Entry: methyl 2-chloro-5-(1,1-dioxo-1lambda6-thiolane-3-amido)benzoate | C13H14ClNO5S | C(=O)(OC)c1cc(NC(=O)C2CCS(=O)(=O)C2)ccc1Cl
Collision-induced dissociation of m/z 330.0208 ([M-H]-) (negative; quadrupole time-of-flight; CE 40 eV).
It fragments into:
strong [above 30% of base peak]: m/z 90.986 [C2H3O2S-] 184.017 [C8H7ClNO2-] 238.028 [C11H9ClNO3-] 264.044 [C13H11ClNO3-]
medium [5-30%]: m/z 63.963 [O2S-] 125.004 151.991 [C7H3ClNO-] 209.996 [C9H5ClNO3-] 222.033 [C11H9ClNO2-] 266.059 [C13H13ClNO3-]
weak [below 5%]: m/z 119.018 [C4H7O2S-] 330.022 [C13H13ClNO5S-]
Collision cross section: 176.8
